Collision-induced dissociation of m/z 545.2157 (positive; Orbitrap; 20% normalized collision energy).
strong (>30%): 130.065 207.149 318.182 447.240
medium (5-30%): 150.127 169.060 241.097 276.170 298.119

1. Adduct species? [M+H]+
2. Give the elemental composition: C26H33N4O7P
3. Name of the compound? BRCA1-IN-2
4. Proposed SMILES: O=C(CNC(=O)C(COP(=O)(O)O)NC(=O)CCc1c[nH]c2ccccc12)NCCCCc1ccccc1
